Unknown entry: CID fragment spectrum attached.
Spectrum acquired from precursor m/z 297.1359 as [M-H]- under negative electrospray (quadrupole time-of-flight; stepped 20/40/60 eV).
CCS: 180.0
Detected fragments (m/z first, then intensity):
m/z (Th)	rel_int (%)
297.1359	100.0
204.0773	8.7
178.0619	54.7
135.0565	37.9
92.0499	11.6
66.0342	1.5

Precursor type [M-H]-; M(neutral) = 297.1359 + 1.0073 = 298.1432 Da.
There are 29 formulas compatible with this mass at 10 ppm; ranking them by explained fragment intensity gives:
C16H18N4O2 +0.7 ppm, 100%
C9H18N10S -1.6 ppm, 100%
C13H19FN4O3 -3.2 ppm, 100%
C11H19ClN8 +3.5 ppm, 100%
C14H23N2O3P -4.9 ppm, 100%
C16H18N4O2 and C9H18N10S tie on the fragments. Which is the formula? C16H18N4O2 (+0.7 ppm, RDBE 10).
Fragment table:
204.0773 C10H10N3O2-, loss of C6H7N
178.0619 C8H8N3O2-, loss of C8H9N
135.0565 C7H7N2O-, loss of C9H10N2O
92.0499 C6H6N-, loss of C10H11N3O2
This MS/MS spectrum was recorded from n1ccc(CC(C)NC(=O)c2cc(=O)[nH]c(C3CC3)n2)cc1, which has the formula C16H18N4O2.
